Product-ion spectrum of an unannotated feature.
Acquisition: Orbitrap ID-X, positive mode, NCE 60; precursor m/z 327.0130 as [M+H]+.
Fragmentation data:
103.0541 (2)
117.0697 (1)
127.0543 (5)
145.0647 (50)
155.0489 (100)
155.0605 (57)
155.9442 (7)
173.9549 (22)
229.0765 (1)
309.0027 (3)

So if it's [M+H]+, the molecule itself is 327.0130 - 1.0073 = 326.0057 Da.
Allowing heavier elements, C16H11BrN2O fits at +0.8 ppm (RDBE 12).
Fragments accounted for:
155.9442 C5H3BrN+, loss of C11H9NO
155.0489 C11H7O+, loss of C5H5BrN2
127.0543 C10H7+, loss of C6H5BrN2O
Likely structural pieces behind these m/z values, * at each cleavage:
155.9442 *c1ccc(Br)cn1
155.0489 *C(=O)c1ccc2ccccc2c1
127.0543 *c1ccc2ccccc2c1
Identity: N-(5-bromopyridin-2-yl)naphthalene-2-carboxamide, C16H11BrN2O, structure O=C(Nc1ccc(Br)cn1)c1ccc2ccccc2c1.
